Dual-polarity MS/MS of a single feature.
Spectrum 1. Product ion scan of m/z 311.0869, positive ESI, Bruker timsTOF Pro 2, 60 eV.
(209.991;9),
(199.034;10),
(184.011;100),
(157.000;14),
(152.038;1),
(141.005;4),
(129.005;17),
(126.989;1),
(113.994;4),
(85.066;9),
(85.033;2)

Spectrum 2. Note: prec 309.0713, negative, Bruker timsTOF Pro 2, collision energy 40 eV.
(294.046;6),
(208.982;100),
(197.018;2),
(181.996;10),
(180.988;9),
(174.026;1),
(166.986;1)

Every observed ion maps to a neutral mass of 310.0796 from 311.0869 as [M+H]+, 310.0786 from 309.0713 as [M-H]-.
formula: C14H15FN2O3S
fragments: from the [M-H]- precursor, 294.046 C13H11FN2O3S-; 208.982 C8H2FN2O2S-; 181.996 C7H3FN2OS-; 180.988 C7H2FN2OS-
smiles: c1(OC)cc(F)cc2sc(NC(=O)C3CCCCO3)nc12
